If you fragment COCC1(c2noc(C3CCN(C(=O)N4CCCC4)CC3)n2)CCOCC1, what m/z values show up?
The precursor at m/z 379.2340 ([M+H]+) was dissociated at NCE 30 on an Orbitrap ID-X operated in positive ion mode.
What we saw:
```text
- 55.0540   8 "C4H7+"
- 98.0597   100 "C5H8NO+"
- 112.0754   19 "C6H10NO+"
- 137.0709   3 "C7H9N2O+"
- 140.0702   14
- 158.0806   3
- 169.0970   3 "C8H13N2O2+"
- 197.0912   3 "C9H13N2O3+"
- 209.1282   4 "C11H17N2O2+"
- 276.1342   9 "C14H18N3O3+"
- 379.2341   5 "C19H31N4O4+"
```
